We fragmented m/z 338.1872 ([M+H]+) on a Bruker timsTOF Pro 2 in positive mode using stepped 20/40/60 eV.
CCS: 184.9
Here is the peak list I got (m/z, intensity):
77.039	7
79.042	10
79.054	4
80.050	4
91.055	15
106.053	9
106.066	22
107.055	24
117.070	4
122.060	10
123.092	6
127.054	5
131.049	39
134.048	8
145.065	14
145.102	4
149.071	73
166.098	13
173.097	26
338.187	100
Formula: C20H23N3O2
Smiles: CC(NC(=O)NC1CC2(CCC2)Oc2ccccc21)c1cccnc1
Name: 3-{3,4-dihydrospiro[1-benzopyran-2,1'-cyclobutan]-4-yl}-1-[1-(pyridin-3-yl)ethyl]urea
